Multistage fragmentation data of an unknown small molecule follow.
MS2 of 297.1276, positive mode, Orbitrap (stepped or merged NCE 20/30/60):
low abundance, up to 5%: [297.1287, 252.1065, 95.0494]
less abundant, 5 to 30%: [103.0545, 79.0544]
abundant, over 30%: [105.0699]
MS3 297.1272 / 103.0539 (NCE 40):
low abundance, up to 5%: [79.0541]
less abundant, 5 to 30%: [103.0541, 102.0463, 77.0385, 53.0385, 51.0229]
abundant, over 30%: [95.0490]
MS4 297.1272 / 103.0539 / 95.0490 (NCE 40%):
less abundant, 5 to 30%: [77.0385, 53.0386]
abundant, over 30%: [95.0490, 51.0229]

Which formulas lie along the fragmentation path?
C14H21N2O3S+, minus C6H14N2O3S gives C8H7+
1. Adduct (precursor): [M+H]+
2. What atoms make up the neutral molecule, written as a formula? C14H20N2O3S
3. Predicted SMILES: Cc1cccc(CNC2(C(N)=O)CCS(=O)(=O)CC2)c1
